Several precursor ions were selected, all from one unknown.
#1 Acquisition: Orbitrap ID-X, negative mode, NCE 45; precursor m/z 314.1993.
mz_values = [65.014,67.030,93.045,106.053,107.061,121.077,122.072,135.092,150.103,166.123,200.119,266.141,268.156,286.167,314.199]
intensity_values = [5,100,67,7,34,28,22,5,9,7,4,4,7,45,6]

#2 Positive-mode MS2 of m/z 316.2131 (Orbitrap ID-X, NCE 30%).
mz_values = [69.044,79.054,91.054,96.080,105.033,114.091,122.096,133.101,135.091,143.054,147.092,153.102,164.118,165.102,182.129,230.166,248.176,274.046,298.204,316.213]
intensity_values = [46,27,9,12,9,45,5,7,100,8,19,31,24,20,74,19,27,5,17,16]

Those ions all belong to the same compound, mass 315.2066 from 314.1993 as [M-H]-; 315.2058 from 316.2131 as [M+H]+.
FORMULA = C17H25N5O
FRAGMENTS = from the [M-H]- precursor, 286.167 C15H20N5O-; 121.077 C7H9N2-; 107.061 C6H7N2-; 93.045 C5H5N2-; 67.030 C3H3N2-
NAME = rac-(1R,2R)-2-{[(5-cyclobutyl-1H-pyrazol-3-yl)methyl]amino}-4-[(1H-pyrazol-1-yl)methyl]cyclopentan-1-ol
SMILES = OC1CC(Cn2cccn2)CC1NCc1cc(C2CCC2)[nH]n1
